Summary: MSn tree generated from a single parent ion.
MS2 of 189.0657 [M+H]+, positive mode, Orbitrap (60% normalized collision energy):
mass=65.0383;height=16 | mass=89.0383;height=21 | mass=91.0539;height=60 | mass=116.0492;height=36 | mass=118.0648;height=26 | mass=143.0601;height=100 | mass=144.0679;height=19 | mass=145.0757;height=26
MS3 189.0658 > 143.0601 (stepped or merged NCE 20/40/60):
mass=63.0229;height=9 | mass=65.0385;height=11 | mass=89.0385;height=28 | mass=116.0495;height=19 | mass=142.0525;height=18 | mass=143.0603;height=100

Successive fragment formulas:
C10H9N2O2+ -(CH2O2)-> C9H7N2+
1. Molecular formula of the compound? C10H8N2O2
2. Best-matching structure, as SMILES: Cc1cc2nccnc2cc1C(=O)O
